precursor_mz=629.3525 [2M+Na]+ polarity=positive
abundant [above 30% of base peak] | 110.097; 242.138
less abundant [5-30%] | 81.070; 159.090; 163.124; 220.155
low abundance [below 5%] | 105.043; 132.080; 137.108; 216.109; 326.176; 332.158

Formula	C14H21N7O
Smiles	Cc1nc(C2(NCc3nnnn3C3CC3)CCCCC2)no1
Name	N-[(1-cyclopropyl-1H-1,2,3,4-tetrazol-5-yl)methyl]-1-(5-methyl-1,2,4-oxadiazol-3-yl)cyclohexan-1-amine
Instrument	Bruker timsTOF Pro 2
Collision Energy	60 eV
Ccs	241.6
